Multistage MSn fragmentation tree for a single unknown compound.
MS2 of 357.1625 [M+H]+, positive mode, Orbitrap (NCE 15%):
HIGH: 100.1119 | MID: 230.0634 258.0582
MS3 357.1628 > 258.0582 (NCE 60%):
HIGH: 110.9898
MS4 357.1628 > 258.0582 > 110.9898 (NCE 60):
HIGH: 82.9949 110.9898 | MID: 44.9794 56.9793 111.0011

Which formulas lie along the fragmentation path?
C20H25N2O2S+ -(C6H13N)-> C14H12NO2S+ -(C9H9NO)-> C5H3OS+
What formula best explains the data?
C20H24N2O2S
SMILES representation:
CC(C)C1CN(C(=O)C(Cc2ccccc2)NC(=O)c2cccs2)C1
